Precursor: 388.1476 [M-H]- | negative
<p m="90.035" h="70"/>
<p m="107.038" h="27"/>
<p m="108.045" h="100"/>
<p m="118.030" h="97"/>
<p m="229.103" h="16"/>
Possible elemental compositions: C20H21F2N3O3 (-0.6 ppm), C18H26F2NO4P (-4.8 ppm), C15H27F3NO5P (-7.8 ppm), C15H27F4N3S2 (-8.7 ppm), C19H23N3O6 (-9.8 ppm); 104 CHNOPSFCl formulas within 10 ppm. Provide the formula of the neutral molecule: C20H21F2N3O3. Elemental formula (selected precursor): C20H20F2N3O3-. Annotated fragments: 118.030 C7H4NO-, 108.045 C6H6NO-, 107.038 C6H5NO-, 90.035 C6H4N-. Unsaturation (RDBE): 11. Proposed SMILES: CC(Nc1cccc(N2CCCC2=O)c1)C(=O)Nc1ccccc1OC(F)F. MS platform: Bruker timsTOF Pro 2. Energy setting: 60 eV. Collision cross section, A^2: 199.0.
